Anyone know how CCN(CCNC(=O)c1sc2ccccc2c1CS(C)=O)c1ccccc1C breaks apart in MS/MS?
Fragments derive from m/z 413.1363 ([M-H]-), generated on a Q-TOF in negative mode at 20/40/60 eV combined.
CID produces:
LARGE [> 30 %]: 147.028 [C9H7S-] 351.154 [C21H23N2OS-] | MEDIUM [5–30 %]: 146.019 [C9H6S-] 191.000 [C10H7S2-] 216.049 [C12H10NOS-] | SMALL [≤ 5 %]: 413.138 [C22H25N2O2S2-]
Ion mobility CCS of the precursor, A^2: 204.0
